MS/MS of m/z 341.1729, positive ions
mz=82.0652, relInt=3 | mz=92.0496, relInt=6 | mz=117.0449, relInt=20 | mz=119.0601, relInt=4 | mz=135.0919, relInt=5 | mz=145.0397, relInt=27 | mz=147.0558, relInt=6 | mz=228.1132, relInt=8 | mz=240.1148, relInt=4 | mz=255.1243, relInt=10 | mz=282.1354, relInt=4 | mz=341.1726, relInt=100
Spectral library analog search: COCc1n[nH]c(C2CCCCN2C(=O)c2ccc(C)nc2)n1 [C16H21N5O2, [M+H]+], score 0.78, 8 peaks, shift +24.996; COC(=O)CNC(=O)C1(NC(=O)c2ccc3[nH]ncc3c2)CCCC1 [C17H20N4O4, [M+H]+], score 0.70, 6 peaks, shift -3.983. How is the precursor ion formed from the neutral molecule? [M+H]+. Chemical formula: C17H20N6O2. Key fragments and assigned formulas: 228.1132 C13H14N3O+, 147.0558 C8H7N2O+, 145.0397 C8H5N2O+, 117.0449 C7H5N2+, 92.0496 C6H6N+. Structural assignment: COCc1n[nH]c(C2CCCCN2C(=O)c2ccc3cncn3c2)n1. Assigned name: 1-{imidazo[1,5-a]pyridine-6-carbonyl}-2-[3-(methoxymethyl)-1H-1,2,4-triazol-5-yl]piperidine. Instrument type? Bruker timsTOF Pro 2. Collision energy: stepped 20/40/60 eV. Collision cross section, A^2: 188.3.
